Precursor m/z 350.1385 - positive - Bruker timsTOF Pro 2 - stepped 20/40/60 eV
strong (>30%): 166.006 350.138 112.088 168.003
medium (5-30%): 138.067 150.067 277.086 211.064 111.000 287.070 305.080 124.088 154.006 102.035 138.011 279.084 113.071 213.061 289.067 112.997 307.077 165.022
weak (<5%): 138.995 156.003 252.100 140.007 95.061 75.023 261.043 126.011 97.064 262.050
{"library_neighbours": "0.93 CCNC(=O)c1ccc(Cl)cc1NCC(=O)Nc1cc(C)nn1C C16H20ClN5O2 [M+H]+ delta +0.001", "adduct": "[M+H]+", "candidate_formulas": "C16H20ClN5O2 (+1.9 ppm), C16H22F3NO2S (-3.2 ppm), C12H18F3N7S (+4.5 ppm); 71 CHNOPSFCl formulas within 10 ppm", "formula": "C16H20ClN5O2", "precursor_ion": "C16H21ClN5O2+", "fragments": "277.086 C13H14ClN4O+; 166.006 C8H5ClNO+; 150.067 C7H8N3O+; 138.067 C6H8N3O+; 112.088 C5H10N3+", "groups": "amide; aniline nitrogen; benzene ring; pyrazole; aryl chloride", "smiles": "CCNC(=O)c1cc(Cl)ccc1NCC(=O)Nc1cc(C)nn1C"}
